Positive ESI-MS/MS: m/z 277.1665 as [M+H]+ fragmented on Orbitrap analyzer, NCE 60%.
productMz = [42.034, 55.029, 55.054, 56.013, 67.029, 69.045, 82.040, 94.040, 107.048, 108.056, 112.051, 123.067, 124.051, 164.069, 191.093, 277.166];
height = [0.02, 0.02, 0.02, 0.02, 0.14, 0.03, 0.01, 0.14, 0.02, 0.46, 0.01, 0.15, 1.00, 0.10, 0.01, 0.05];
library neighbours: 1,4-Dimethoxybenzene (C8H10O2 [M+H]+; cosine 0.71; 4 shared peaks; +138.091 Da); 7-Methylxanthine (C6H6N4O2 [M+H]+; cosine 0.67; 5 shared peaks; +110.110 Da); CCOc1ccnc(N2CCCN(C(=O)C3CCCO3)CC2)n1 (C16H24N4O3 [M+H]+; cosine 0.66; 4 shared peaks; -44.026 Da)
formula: C14H20N4O2
smiles: CCC1CC(Cc2nc(-c3cncn3C)no2)CCO1
